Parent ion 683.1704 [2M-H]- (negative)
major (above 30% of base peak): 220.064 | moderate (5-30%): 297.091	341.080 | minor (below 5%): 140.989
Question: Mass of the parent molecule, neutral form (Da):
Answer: 342.0886
Question: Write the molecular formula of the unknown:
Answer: C14H18N2O6S
Question: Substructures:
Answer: carboxylic acid; sulfonamide; pyridine; morpholine
Question: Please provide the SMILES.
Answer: N1(S(=O)(=O)c2ccc(C(=O)O)nc2)CCOC2(CCOCC2)C1
Question: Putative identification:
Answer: 5-{1,9-dioxa-4-azaspiro[5.5]undecane-4-sulfonyl}pyridine-2-carboxylic acid
Question: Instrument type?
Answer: Bruker timsTOF Pro 2
Question: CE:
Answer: 60 eV
Question: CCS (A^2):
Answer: 241.8
